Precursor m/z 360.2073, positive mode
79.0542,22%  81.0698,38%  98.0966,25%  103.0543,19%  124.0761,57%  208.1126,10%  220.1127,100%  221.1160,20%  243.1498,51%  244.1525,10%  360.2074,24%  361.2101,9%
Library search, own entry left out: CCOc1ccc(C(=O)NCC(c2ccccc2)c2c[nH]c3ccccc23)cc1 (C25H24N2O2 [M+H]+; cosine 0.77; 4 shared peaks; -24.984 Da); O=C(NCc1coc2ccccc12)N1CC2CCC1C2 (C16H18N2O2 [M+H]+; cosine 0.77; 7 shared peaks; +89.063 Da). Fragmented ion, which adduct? [M+H]+. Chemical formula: C23H25N3O. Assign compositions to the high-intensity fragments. 243.1498 C15H19N2O+, 220.1127 C16H14N+, 208.1126 C15H14N+, 124.0761 C7H10NO+, 103.0543 C8H7+, 98.0966 C6H12N+, 81.0698 C6H9+, 79.0542 C6H7+. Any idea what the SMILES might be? O=C(NCC(c1ccccc1)c1c[nH]c2ccccc12)N1CCC2(CC2)C1. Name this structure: N-[2-(1H-indol-3-yl)-2-phenylethyl]-5-azaspiro[2.4]heptane-5-carboxamide. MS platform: Bruker timsTOF Pro 2. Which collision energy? stepped 20/40/60 eV. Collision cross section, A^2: 187.9.
